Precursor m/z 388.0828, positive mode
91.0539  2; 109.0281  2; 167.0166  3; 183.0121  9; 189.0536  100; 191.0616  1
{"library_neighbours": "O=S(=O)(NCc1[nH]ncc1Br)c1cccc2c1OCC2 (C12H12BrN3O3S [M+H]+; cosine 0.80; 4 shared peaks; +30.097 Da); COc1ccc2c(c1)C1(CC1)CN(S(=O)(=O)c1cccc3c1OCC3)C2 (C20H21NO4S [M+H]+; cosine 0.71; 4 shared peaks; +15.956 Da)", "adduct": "[M+H]+", "neutral_mass": "387.0752", "candidate_formulas": "C17H16F3NO4S (+0.8 ppm), C11H12F2N9O3P (-3.5 ppm), C11H16ClF6N3O3 (-7.5 ppm); 165 CHNOPSFCl formulas within 10 ppm", "formula": "C17H16F3NO4S", "precursor_ion": "C17H17F3NO4S+", "groups": "amide, sulfone, benzene ring, trifluoromethyl", "smiles": "CS(=O)(=O)c1ccccc1C(=O)NCc1ccc(OCC(F)(F)F)cc1", "instrument": "Bruker timsTOF Pro 2", "collision_energy": "40 eV", "ccs": "184.0"}
